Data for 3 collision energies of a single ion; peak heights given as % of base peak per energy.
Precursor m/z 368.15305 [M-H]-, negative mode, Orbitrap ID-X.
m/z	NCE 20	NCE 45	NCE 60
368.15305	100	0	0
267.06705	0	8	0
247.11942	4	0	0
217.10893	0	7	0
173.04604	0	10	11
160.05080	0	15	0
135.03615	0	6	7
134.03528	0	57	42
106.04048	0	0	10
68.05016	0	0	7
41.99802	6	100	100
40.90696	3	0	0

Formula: C19H20FN5O2
Smiles: Fc1ccc(-c2noc(-c3ccc(NCCN4CCOCC4)nc3)n2)cc1
Name: 5-[3-(4-FLUOROPHENYL)-1,2,4-OXADIAZOL-5-YL]-N-[2-(MORPHOLIN-4-YL)ETHYL]PYRIDIN-2-AMINE
